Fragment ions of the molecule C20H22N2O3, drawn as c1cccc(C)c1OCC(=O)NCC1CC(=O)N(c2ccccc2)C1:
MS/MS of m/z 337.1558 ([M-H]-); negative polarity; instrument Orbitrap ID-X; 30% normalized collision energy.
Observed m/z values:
ABUNDANT [above 30% of base peak]: 107.0498 [C7H7O-], 279.1503 [C18H19N2O-]. LESS ABUNDANT [5-30%]: 106.0657 [C7H8N-], 160.0763 [C10H10NO-], 164.0713 [C9H10NO2-], 174.0921 [C11H12NO-], 337.1560 [C20H21N2O3-].
